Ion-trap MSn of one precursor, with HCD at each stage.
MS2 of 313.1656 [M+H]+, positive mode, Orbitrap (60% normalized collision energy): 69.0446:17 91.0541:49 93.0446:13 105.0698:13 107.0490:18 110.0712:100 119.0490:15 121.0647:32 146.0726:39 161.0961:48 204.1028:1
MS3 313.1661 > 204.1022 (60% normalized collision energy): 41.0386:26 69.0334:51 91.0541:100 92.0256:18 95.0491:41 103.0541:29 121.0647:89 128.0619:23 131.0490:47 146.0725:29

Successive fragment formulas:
C17H21N4O2+ -(C5H7N3)-> C12H14NO2+
1. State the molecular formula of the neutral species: C17H20N4O2
2. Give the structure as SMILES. COc1ccc(C2CCCN2C(=O)Nc2ccnc(C)n2)cc1
